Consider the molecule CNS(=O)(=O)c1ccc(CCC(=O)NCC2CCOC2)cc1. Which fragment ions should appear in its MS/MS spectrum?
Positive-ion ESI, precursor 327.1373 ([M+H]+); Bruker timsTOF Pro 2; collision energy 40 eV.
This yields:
ProductMz       int
 102.0915        47
 103.0546        26
 105.0702        34
 120.0811        71
 133.0652       100
 134.0969        88
 167.0166        25
 198.0591        19
Ion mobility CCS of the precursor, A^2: 170.0
